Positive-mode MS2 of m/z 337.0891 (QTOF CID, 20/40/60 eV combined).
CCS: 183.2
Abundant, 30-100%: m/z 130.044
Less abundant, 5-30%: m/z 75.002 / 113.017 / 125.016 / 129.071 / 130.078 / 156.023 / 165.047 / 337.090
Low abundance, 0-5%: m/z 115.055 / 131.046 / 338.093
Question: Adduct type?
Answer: [M+H]+
Question: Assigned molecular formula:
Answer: C15H17ClN4OS
Question: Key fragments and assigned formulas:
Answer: 156.023 C5H6N3OS+, 130.078 C10H10+, 130.044 C4H8N3S+, 129.071 C10H9+, 125.016 C7H6Cl+, 115.055 C9H7+, 113.017 C4H5N2S+
Question: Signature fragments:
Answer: 125.016 = chlorobenzyl
Question: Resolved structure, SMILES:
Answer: CCc1nnc(NC(=O)NC(c2ccc(Cl)cc2)C2CC2)s1
